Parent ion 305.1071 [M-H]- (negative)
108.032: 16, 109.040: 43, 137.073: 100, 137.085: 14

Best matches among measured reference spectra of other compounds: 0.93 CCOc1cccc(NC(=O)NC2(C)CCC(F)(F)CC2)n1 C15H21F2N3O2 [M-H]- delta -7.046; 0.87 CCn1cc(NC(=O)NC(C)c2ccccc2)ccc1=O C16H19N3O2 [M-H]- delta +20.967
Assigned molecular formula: C14H18N4O2S
Elemental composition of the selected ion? C14H17N4O2S-
Annotated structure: CCOc1ncccc1NC(=O)NC(C)c1nc(C)cs1
Known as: 1-(2-ethoxypyridin-3-yl)-3-[1-(4-methyl-1,3-thiazol-2-yl)ethyl]urea
Which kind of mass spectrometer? Bruker timsTOF Pro 2
Collision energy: 20 eV
CCS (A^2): 188.5
